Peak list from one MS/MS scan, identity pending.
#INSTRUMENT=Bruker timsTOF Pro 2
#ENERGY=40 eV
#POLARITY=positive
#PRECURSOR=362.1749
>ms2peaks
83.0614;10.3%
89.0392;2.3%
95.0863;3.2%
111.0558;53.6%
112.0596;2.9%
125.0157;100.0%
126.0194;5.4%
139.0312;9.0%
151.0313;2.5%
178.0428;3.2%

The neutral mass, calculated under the [M+H]+ assumption, is 362.1749 - 1.0073 = 361.1676 Da.
Considering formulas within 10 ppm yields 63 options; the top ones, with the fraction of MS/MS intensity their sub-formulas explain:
C13H21F2N7O3 +0.6 ppm, 98%
C18H24ClN5O +1.9 ppm, 98%
C13H24FN7O2S -5.5 ppm, 100%
The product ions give C18H24ClN5O and C13H24FN7O2S the same support; formula: C18H24ClN5O (+1.9 ppm, RDBE 9).
Going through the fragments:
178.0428 C10H9ClN+, loss of C8H16N4O
139.0312 C8H8Cl+, loss of C10H17N5O
125.0157 C7H6Cl+, loss of C11H19N5O; chlorobenzyl
95.0863 C7H11+, loss of C11H14ClN5O
The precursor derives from 1-(2-aminoethyl)-N-{[1-(4-chlorophenyl)cyclohexyl]methyl}-1H-1,2,3-triazole-4-carboxamide (C18H24ClN5O), SMILES c1cc(Cl)ccc1C1(CNC(=O)c2cn(CCN)nn2)CCCCC1.
